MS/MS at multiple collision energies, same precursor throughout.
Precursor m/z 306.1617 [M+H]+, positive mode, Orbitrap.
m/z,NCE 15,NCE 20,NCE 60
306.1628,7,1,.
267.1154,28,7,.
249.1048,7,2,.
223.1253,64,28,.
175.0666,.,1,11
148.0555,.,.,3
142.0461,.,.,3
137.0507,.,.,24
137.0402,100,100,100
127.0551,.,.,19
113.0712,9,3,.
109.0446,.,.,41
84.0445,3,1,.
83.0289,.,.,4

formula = C16H20FN3O2
smiles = Cc1ccc(C(=O)N2CCN(C(=O)NC3CC3)CC2)cc1F
name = N-cyclopropyl-4-(3-fluoro-4-methylbenzoyl)piperazine-1-carboxamide
